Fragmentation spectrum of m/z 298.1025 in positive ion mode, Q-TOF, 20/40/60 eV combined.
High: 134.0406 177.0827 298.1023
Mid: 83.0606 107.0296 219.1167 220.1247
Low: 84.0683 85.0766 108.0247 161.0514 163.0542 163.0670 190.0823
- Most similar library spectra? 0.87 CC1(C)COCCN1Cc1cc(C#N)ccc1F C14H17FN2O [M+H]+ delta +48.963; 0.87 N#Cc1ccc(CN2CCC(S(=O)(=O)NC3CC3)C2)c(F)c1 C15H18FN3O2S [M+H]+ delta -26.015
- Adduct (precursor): [M+H]+
- Candidate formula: C13H16FN3O2S
- Compute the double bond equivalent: 7
- SMILES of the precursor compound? CS(=O)(=O)N1CCN(Cc2ccc(C#N)cc2F)CC1
